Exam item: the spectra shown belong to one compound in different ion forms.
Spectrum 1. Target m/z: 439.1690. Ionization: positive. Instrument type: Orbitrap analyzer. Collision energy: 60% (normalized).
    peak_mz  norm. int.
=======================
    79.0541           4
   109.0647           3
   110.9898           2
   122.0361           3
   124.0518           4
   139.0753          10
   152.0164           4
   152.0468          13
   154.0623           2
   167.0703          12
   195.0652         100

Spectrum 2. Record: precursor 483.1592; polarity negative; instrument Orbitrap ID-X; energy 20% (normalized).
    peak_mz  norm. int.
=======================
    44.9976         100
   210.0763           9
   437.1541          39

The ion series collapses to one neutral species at 438.1617 from 439.1690 as [M+H]+, 438.1610 from 483.1592 as [M+HCOO]-.
{"formula": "C24H26N2O4S", "fragments": "from the [M+HCOO]- precursor, 437.1541 C24H25N2O4S-; 210.0763 C10H12NO4-", "smiles": "COc1cc(C(=O)NCC(c2cccs2)N2CCc3ccccc32)cc(OC)c1OC"}
